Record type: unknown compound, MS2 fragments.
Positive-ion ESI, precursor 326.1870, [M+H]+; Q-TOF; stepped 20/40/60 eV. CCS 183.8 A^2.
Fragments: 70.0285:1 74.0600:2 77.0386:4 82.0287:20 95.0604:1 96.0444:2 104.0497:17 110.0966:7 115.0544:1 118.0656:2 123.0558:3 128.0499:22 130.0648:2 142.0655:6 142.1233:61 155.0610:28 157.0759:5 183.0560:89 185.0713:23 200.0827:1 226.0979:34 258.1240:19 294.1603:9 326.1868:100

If [M+H]+ is correct, the neutral compound is 326.1870 - 1.0073 = 325.1797 Da.
The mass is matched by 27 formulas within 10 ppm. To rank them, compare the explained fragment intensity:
C19H23N3O2 +2.1 ppm, 100%
C10H25FN7O2P +1.8 ppm, 89%
C9H21F2N9O2 +3.4 ppm, 86%
C19H23N3O2 accounts for the largest share of fragment intensity and is selected (+2.1 ppm, RDBE 10).
Can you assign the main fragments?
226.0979 C13H12N3O+, loss of C6H12O
185.0713 C11H9N2O+, loss of C8H15NO
183.0560 C11H7N2O+, loss of C8H17NO
155.0610 C10H7N2+, loss of C9H17NO2
142.1233 C8H16NO+, loss of C11H8N2O
Explained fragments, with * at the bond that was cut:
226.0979 *CCN(*)C(=O)c1cnc(-c2ccccc2)nc1
185.0713 *C(=O)c1cnc(-c2ccccc2)nc1
183.0560 *C(=O)c1cnc(-c2ccccc2)nc1
155.0610 *c1cnc(-c2ccccc2)nc1
Identified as COCCN(C(=O)c1cnc(-c2ccccc2)nc1)C1CCCC1 (molecular formula C19H23N3O2).
